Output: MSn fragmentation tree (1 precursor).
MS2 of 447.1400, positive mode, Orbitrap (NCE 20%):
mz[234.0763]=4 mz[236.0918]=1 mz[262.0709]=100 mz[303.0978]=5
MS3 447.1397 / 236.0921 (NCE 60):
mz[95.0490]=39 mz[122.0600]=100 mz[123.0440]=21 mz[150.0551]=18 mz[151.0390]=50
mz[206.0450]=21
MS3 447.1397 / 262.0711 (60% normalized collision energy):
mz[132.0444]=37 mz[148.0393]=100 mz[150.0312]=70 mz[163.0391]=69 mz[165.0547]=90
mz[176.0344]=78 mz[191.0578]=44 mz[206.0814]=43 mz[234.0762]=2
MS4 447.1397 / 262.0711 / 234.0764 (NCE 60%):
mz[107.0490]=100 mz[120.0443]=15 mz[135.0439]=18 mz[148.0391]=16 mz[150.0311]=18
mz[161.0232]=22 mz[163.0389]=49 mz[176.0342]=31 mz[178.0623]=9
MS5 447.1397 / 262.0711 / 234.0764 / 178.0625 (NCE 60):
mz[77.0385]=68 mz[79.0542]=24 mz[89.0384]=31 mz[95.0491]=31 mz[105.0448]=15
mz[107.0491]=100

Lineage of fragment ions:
C21H23N2O9+, minus C9H9NO5 gives C12H14NO4+
C21H23N2O9+, minus C8H11NO4 gives C13H12NO5+, minus CO gives C12H12NO4+, minus C2H2NO gives C10H10O3+
ADDUCT: [M+H]+
FORMULA: C21H22N2O9
NP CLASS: Shikimates and Phenylpropanoids / Coumarins
SMILES: COc1ccc2cc(N(C)C(=O)C3=NOC4C(O)C=CC(O)C4(O)C3)c(=O)oc2c1OC
NAME: trichodermamide C
